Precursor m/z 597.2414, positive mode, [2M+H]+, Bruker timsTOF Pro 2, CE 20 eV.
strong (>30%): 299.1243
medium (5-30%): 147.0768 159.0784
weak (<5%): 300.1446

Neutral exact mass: 298.1165
Molecular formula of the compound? C13H18N2O6
Precursor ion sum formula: C26H37N4O12+
Major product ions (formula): 299.1243 C13H19N2O6+, 147.0768 C5H11N2O3+
Which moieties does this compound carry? carboxylic acid; ester; methoxy; urea; furan
Identify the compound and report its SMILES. COC(=O)c1cc(CNC(=O)N(C)CCC(=O)O)oc1C
